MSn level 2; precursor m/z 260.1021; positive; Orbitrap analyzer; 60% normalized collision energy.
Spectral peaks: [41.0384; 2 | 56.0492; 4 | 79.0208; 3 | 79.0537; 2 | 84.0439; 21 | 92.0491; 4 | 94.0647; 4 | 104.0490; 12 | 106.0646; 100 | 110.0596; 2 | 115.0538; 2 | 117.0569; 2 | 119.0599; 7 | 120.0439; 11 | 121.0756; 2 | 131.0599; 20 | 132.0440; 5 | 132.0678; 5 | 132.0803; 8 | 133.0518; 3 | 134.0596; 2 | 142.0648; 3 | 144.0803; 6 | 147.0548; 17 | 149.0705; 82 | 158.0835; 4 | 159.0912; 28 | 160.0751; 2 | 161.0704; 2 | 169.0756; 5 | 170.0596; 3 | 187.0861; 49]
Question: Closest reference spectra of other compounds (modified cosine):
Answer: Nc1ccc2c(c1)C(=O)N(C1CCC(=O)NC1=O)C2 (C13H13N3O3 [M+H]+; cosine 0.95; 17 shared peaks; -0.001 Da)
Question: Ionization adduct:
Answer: [M+H]+
Question: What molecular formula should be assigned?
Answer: C13H13N3O3
Question: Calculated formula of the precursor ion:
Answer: C13H14N3O3+
Question: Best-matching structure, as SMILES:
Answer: Nc1cccc2c1CN(C1CCC(=O)NC1=O)C2=O
Question: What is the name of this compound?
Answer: Lenalidomide
